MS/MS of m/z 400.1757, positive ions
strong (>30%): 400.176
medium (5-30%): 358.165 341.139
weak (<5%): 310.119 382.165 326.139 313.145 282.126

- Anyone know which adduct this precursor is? [M+H]+
- Candidate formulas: C22H25NO6 (+0.6 ppm), C17H26ClN5O4 (+2.7 ppm), C15H23ClFN9O (-3.5 ppm), C16H26F4N3O2P (-3.6 ppm), C12H26FN7O5S (-4.0 ppm); 44 CHNOPSFCl formulas within 5 ppm
- Elemental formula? C22H25NO6
- Fragmentation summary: 382.165 C22H24NO5+, 358.165 C20H24NO5+, 341.139 C20H21O5+, 326.139 C19H20NO4+, 310.119 C19H18O4+
- NP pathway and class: Alkaloids; Tyrosine alkaloids
- Putative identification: colchicine
- Any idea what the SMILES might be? COc1cc2c(c(OC)c1OC)-c1ccc(OC)c(=O)cc1C(NC(C)=O)CC2
- Typical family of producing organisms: Colchicaceae
- Instrument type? Orbitrap ID-X
- CE: NCE 20%
